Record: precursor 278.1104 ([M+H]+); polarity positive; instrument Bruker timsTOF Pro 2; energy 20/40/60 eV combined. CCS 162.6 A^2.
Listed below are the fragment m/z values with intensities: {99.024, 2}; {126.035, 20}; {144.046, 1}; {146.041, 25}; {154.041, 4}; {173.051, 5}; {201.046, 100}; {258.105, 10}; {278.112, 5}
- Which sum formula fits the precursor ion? C14H14F2N3O+
- Write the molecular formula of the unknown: C14H13F2N3O
- How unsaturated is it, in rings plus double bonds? 9
- 2D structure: CC(F)CNC(=O)c1ccc(-c2cncnc2)cc1F
